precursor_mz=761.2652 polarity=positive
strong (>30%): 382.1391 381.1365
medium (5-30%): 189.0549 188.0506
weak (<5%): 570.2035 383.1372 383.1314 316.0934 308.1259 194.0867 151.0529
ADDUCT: [2M+H]+
FORMULA: C20H17FN4O3
SMILES: Cc1nc2cc(F)ccc2cc1C(=O)N1CC2CC1C2c1ocnc1C(N)=O
INSTRUMENT: Bruker timsTOF Pro 2
COLLISION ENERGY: 40 eV
CCS: 263.7
